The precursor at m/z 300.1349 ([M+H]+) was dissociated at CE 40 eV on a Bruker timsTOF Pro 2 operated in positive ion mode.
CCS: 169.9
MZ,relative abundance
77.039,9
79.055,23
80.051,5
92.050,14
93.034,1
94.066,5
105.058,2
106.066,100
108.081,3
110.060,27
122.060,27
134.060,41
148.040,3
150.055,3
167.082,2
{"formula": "C16H17N3O3", "smiles": "c1(NC(=O)c2cc[nH]c2C2CC2)cccc(OCC(N)=O)c1", "name": "N-[3-(carbamoylmethoxy)phenyl]-2-cyclopropyl-1H-pyrrole-3-carboxamide"}
